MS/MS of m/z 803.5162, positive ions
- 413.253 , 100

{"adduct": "[2M+Na]+", "formula": "C21H34N4O3", "fragments": "413.253 C21H34N4NaO3+", "rdbe": "7", "instrument": "Bruker timsTOF Pro 2", "collision_energy": "40 eV", "ccs": "289.3"}
